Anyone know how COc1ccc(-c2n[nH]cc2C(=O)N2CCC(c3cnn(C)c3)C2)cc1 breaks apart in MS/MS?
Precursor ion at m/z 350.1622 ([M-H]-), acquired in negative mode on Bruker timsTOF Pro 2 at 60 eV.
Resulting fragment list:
strong (>30%): 185.036 [C10H5N2O2-] 158.049 130.043 129.035 118.030
medium (5-30%): 334.131 [C18H16N5O2-] 226.063 [C12H8N3O2-] 212.047 [C11H6N3O2-] 184.028 172.064 157.041 [C9H5N2O-] 144.045 [C9H6NO-] 143.026 [C8H3N2O-] 131.038
weak (<5%): 183.056 [C11H7N2O-] 171.057 [C10H7N2O-]
